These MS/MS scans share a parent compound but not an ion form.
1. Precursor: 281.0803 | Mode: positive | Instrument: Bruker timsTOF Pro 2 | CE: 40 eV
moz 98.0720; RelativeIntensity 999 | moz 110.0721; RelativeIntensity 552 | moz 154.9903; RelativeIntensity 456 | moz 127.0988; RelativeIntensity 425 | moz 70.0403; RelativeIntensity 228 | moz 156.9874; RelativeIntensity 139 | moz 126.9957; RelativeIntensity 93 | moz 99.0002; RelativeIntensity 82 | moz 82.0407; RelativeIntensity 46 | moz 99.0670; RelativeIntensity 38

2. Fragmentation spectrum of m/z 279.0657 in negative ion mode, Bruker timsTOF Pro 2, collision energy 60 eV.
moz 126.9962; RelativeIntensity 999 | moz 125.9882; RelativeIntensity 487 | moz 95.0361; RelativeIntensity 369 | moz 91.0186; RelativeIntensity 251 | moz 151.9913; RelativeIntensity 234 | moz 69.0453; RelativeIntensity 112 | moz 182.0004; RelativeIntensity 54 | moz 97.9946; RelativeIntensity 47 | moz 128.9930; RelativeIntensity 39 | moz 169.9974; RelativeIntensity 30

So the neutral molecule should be 280.0730 from 281.0803 as [M+H]+, 280.0730 from 279.0657 as [M-H]-.
Anyone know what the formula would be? C12H13ClN4O2. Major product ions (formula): from the [M+H]+ precursor, 154.9903 C7H4ClO2+; 127.0988 C5H11N4+; 110.0721 C5H8N3+; 98.0720 C4H8N3+; 70.0403 C2H4N3+. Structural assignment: Oc1ccc(Cl)cc1C(=O)NCc1nncn1CC.
